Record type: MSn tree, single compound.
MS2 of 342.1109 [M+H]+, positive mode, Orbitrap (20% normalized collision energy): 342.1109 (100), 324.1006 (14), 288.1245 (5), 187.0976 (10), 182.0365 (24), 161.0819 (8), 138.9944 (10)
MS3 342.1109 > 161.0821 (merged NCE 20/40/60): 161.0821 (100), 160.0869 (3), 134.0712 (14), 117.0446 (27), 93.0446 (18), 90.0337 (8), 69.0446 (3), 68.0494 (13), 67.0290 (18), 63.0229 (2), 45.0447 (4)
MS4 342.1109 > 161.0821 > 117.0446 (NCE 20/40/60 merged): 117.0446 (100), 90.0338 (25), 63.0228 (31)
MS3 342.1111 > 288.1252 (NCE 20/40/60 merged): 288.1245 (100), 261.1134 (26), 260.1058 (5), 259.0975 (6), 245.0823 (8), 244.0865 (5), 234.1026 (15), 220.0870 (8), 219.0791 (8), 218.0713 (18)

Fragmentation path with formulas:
C17H17ClN5O+ -(C9H8ClNO)-> C8H9N4+ -(CH4N2)-> C7H5N2+
C17H17ClN5O+ -(ClH3O)-> C17H14N5+
1. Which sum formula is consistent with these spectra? C17H16ClN5O
2. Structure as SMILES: O=C(NCCNc1cc(-n2cccc2)ncn1)c1ccccc1Cl
